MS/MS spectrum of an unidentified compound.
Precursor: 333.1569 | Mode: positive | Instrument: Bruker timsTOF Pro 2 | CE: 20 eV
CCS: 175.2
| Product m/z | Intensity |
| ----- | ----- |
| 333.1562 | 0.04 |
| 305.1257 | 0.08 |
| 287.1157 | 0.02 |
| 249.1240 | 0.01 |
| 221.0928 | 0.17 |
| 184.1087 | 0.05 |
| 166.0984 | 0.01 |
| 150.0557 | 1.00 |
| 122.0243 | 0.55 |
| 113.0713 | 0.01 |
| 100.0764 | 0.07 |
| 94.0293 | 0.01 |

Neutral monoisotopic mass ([M+H]+): 333.1569 - 1.0073 = 332.1496 Da
Only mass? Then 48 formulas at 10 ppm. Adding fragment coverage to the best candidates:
C13H21FN4O5 +0.1 ppm, 100%
C16H20N4O4 +3.5 ppm, 100%
C14H22F2N4OS +4.2 ppm, 100%
C11H21ClN8O2 +6.1 ppm, 100%
C10H21N8O3P +6.6 ppm, 100%
Fragment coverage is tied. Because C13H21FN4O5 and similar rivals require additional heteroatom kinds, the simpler C16H20N4O4 is chosen (+3.5 ppm; RDBE 9).
Candidate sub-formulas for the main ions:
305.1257 C14H17N4O4+, loss of ethylene (C2H4)
221.0928 C11H13N2O3+, loss of C5H8N2O
150.0557 C8H8NO2+, loss of C8H13N3O2
122.0243 C6H4NO2+, loss of C10H17N3O2
100.0764 C5H10NO+, loss of C11H11N3O3; methylene-morpholinium
The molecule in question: (2R,3S)-4-(2-ethoxypyridine-3-carbonyl)-2-methyl-3-(3-methyl-1,2,4-oxadiazol-5-yl)morpholine (C16H20N4O4), SMILES CCOc1ncccc1C(=O)N1CCOC(C)C1c1nc(C)no1.
